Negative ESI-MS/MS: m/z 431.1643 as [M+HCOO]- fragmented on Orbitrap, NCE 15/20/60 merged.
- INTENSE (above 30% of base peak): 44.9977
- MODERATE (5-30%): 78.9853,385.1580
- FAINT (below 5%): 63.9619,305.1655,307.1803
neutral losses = CH2O2 (formic acid from the adduct) to 385.1580
formula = C21H26N2O3S
groups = amide, aniline nitrogen, sulfonamide, benzene ring
smiles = CS(=O)(=O)N(CC(=O)NC1CCCCC1)c1ccc2c3c(cccc13)CC2
